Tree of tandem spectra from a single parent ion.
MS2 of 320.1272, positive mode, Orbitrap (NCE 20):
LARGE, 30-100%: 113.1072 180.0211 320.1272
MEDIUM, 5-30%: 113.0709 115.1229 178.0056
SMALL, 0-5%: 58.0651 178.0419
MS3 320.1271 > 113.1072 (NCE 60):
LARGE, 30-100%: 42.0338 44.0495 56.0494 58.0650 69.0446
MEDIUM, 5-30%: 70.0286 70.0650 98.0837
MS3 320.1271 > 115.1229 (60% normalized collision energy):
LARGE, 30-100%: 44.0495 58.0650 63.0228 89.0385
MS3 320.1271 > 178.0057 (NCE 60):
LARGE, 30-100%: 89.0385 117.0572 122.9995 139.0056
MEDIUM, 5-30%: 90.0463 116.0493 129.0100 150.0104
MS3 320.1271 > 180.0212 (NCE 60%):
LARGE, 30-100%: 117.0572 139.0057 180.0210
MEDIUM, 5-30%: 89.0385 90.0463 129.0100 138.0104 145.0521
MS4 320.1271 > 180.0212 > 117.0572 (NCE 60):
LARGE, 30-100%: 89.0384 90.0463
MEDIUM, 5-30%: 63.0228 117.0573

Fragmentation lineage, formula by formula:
C15H19ClN5O+ -(C9H6ClN3O)-> C6H13N2+
C15H19ClN5O+ -(C9H4ClN3O)-> C6H15N2+
{"adduct": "[M+H]+", "formula": "C15H18ClN5O", "smiles": "CN1CCCN(C(=O)c2cn(-c3cccc(Cl)c3)nn2)CC1"}
